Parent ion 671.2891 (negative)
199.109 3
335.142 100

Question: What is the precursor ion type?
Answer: [2M-H]-
Question: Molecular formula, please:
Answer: C17H21FN2O4
Question: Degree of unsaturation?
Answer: 8
Question: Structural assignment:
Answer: CN(CC(=O)N1CCCC(C(=O)O)C1)C(=O)Cc1ccccc1F
Question: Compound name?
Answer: 1-{2-[2-(2-fluorophenyl)-N-methylacetamido]acetyl}piperidine-3-carboxylic acid
Question: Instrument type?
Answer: Bruker timsTOF Pro 2
Question: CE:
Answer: 20 eV
Question: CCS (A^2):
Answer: 251.0
